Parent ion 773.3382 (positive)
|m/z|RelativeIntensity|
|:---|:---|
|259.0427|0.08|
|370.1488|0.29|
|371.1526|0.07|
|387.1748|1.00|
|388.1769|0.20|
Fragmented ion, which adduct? [2M+H]+
Suggest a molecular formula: C21H26N2O3S
What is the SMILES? O=C(c1cccc(CS(=O)(=O)c2ccccc2)c1)N1CCCC(C(C)N)C1
Which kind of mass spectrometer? Bruker timsTOF Pro 2
Which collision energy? 40 eV
Collision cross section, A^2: 273.9
